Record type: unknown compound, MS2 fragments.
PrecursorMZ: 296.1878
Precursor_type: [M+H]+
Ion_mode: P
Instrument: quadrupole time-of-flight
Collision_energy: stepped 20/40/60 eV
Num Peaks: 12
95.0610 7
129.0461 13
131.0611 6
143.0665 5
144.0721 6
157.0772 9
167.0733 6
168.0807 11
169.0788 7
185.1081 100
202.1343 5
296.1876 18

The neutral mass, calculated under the [M+H]+ assumption, is 296.1878 - 1.0073 = 295.1805 Da.
How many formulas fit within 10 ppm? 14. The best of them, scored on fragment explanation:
C14H22FN5O -1.1 ppm, 25%
C17H21N5 +2.8 ppm, 94%
C9H25N7O2S +5.0 ppm, 75%
Alternative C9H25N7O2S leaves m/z 202.1343 unexplained; C17H21N5 annotates it as C12H16N3+.
Scoring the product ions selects C17H21N5 (mass error +2.8 ppm, RDBE 10).
Major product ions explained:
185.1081 C12H13N2+, loss of C5H9N3
168.0807 C12H10N+, loss of C5H12N4
157.0772 C10H9N2+, loss of C7H13N3
129.0461 C8H5N2+, loss of C9H17N3
95.0610 C5H7N2+, loss of C12H15N3
Fragment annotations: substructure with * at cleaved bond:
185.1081 *C1CCCN(c2ccccc2C#N)C1
95.0610 *Cc1n[nH]cc1C
These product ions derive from Cc1c[nH]nc1CNC1CCCN(c2ccccc2C#N)C1, molecular formula C17H21N5.
